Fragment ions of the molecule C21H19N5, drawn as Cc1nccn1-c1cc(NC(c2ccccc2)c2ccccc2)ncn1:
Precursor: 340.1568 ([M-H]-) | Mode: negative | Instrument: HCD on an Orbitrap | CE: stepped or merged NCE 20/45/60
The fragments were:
Major (over 30%): [81.045 [C4H5N2-] 340.156 [C21H18N5-]]
Moderate (5 to 30%): [65.014 [C3HN2-] 158.047 [C7H4N5-] 159.067 [C8H7N4-] 172.063 [C8H6N5-]]
Minor (up to 5%): [64.006 [C3N2-] 90.010 [C4N3-] 92.025 [C4H2N3-] 235.098 [C14H11N4-]]
